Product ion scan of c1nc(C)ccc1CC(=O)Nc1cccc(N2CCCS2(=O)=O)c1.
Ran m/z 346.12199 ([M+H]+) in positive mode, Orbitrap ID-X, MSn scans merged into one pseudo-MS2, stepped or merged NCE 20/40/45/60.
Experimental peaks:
+++ [> 30 %]: 107.07282	134.05989	254.12876	346.12167. ++ [5–30 %]: 79.05415	93.05718	95.04908	106.06504	121.07586. + [≤ 5 %]: 65.03854	77.03851	91.04159	92.04940	108.08063.
